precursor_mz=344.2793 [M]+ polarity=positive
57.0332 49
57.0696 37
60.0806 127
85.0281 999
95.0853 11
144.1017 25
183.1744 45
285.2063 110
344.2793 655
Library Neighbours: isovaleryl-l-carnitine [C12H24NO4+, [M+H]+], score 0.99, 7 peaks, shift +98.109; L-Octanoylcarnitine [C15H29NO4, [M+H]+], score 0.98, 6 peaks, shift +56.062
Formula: C19H38NO4+
Class: Fatty Acyls / Fatty acid esters
Smiles: CCCCCCCCCCCC(=O)OC(CC(=O)O)C[N+](C)(C)C
Name: Lauroylcarnitine
Instrument: Orbitrap ID-X
Collision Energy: NCE 20/30/60 merged
